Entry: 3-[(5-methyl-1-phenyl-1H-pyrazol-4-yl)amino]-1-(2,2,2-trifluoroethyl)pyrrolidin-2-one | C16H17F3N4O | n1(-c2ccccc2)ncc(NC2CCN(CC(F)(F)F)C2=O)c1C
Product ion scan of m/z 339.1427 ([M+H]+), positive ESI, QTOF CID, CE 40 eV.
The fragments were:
77.038 242 C6H5+
118.066 999
130.065 132
132.081 101
145.076 152 C9H9N2+
146.084 176
157.077 113 C10H9N2+
159.092 185 C10H11N2+
164.032 129 C6H5F3NO+
172.087 92 C10H10N3+
173.095 454
200.118 164 C12H14N3+
